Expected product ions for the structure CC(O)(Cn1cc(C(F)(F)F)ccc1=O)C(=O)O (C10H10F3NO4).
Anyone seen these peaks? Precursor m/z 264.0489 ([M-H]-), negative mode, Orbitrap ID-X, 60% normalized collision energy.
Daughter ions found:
+++ above 30% of base peak: 162.0169 [C6H3F3NO-] | ++ 5-30%: 74.0032 [C5N-], 114.9998, 140.0150, 142.0107 [C6H2F2NO-] | + below 5%: 94.9935, 122.0045 [C6HFNO-]
